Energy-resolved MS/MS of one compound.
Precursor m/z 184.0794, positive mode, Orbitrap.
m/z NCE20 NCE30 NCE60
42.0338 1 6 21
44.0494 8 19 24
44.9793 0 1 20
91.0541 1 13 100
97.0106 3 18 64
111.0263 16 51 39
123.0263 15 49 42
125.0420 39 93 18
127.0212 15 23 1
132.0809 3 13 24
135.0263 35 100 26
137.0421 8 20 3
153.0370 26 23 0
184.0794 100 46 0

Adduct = [M+H]+
Formula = C9H13NOS
Smiles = CNCC1OCCc2ccsc21
Name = Ulotaront
